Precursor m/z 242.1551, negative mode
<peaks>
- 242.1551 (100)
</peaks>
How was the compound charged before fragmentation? [M-H]-
Monoisotopic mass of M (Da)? 243.1623
Formula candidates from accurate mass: C16H21NO (+0.3 ppm), C6H19F2N7O (+1.9 ppm), C13H22FNO2 (-4.4 ppm)
Suggest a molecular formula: C16H21NO
Instrument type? Orbitrap ID-X
CE: 20% (normalized)
